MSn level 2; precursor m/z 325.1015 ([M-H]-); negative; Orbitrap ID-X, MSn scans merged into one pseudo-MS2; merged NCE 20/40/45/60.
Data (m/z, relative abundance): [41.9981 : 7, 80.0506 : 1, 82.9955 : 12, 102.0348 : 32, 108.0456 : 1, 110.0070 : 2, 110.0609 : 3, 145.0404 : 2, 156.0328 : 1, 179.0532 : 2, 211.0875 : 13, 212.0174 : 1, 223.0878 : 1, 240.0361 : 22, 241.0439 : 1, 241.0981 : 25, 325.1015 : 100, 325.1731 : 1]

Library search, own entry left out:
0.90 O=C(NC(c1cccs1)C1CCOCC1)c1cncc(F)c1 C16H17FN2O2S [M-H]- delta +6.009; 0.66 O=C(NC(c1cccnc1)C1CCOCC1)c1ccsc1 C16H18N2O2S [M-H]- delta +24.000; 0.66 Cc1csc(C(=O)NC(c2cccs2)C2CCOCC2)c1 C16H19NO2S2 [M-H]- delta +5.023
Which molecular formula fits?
C18H18N2O2S
Which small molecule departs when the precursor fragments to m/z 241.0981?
C4H4S
Present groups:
amide; nitrile; benzene ring; thiophene
Give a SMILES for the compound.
N#Cc1cccc(C(=O)NC(c2cccs2)C2CCOCC2)c1
